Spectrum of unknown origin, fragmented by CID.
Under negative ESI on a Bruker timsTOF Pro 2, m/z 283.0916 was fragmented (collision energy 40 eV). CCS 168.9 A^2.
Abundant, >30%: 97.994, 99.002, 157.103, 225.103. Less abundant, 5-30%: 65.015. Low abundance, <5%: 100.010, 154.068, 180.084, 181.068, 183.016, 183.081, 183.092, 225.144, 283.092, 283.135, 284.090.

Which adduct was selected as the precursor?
[M-H]-
MolecularFormula:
C16H16N2OS
Report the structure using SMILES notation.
c1cccc2c1CCCC21CC1C(=O)Nc1nccs1
